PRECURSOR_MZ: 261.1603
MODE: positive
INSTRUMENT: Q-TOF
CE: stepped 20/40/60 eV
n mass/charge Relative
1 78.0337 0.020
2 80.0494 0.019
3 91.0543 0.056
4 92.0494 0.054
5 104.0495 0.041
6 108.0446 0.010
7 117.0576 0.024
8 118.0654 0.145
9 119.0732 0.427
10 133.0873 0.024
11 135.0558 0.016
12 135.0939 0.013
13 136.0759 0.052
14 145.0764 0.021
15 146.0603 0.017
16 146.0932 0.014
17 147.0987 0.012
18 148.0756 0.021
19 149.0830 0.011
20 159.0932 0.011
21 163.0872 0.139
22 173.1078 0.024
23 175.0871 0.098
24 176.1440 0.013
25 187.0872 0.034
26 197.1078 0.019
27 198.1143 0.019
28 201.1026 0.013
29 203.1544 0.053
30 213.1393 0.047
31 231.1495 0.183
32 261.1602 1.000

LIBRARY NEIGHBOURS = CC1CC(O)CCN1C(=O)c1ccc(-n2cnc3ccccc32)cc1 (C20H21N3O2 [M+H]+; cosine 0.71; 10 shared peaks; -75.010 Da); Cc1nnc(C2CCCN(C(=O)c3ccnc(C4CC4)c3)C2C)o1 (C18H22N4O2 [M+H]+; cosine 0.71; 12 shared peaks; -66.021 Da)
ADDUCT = [M+H]+
FORMULA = C15H20N2O2
FRAGMENTS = 231.1495 C14H19N2O+, 175.0871 C10H11N2O+, 163.0872 C9H11N2O+, 119.0732 C8H9N+, 118.0654 C8H8N+
SMILES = CCC1(CNC(=O)c2ccnc(C3CC3)c2)COC1
